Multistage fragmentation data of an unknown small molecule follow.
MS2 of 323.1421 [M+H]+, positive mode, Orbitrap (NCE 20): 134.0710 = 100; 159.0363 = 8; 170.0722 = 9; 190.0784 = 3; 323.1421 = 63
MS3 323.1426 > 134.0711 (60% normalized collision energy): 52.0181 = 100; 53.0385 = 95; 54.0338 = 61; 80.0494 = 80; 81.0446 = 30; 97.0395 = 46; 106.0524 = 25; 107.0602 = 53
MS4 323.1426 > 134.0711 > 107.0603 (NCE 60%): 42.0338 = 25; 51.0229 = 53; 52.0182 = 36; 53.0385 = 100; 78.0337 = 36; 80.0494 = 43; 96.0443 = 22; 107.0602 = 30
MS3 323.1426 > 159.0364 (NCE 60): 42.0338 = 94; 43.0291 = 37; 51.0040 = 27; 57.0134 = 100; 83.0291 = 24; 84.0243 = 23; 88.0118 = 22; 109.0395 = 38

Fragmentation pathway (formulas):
C14H17F2N6O+ -(C7H9F2N3O)-> C7H8N3+ -(CHN)-> C6H7N2+
C14H17F2N6O+ -(C8H12N4)-> C6H5F2N2O+
{"formula": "C14H16F2N6O", "smiles": "c1(C(=O)N(C)C2CN(c3cnccn3)C2)cn(C)nc1C(F)F"}
